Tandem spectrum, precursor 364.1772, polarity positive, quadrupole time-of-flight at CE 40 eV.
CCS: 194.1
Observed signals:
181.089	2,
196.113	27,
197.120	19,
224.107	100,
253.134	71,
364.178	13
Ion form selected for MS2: [M+H]+. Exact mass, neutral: 363.1695. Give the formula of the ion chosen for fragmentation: C20H22N5O2+. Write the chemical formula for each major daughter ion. 253.134 C16H17N2O+; 224.107 C15H14NO+; 197.120 C14H15N+; 196.113 C14H14N+. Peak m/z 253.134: C16H17N2O+. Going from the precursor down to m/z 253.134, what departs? C4H5N3O. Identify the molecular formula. C20H21N5O2. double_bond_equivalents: 13. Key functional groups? amide, benzene ring, pyridine, pyrazole. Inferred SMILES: Cc1ccc2nc3c(c(C(=O)NCC(=O)Nc4cn[nH]c4)c2c1)CCCC3.
